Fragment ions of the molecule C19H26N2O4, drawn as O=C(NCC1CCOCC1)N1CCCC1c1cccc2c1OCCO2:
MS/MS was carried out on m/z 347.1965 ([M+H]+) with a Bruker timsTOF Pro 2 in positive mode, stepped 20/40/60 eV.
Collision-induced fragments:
(99.081, 111);(149.061, 304);(163.040, 999);(174.068, 142);(189.092, 553);(206.118, 149);(232.098, 621);(347.197, 584)
Ion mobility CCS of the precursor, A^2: 183.2
